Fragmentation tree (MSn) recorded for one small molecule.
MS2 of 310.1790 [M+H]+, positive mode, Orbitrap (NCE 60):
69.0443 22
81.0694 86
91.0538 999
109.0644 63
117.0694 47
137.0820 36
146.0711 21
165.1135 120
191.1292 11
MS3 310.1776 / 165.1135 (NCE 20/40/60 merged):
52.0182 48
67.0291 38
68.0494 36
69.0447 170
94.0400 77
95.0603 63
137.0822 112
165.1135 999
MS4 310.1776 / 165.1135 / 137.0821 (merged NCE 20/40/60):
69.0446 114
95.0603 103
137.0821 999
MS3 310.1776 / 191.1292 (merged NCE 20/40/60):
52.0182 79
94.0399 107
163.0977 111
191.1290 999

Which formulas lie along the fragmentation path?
C20H24NO2+, minus C10H9O gives C10H15NO+
C20H24NO2+, minus C8H7O gives C12H17NO+
1. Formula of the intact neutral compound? C20H23NO2
2. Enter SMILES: c1ccc(C(=O)NC(c2ccccc2)C2CCCC2)cc1OC
